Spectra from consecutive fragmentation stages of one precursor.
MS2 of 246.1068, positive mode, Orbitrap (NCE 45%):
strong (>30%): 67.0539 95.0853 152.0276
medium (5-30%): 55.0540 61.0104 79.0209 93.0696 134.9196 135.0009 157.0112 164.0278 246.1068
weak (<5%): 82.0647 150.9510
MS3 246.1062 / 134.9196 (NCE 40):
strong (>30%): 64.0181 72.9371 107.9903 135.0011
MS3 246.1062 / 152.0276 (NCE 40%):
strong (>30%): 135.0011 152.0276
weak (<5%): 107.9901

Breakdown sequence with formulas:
C13H16N3S+, minus C7H10 gives C6H6N3S+
{"adduct": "[M+H-H2O]+", "formula": "C13H17N3OS", "smiles": "OC1(CNc2ncnc3sccc23)CCCCC1"}
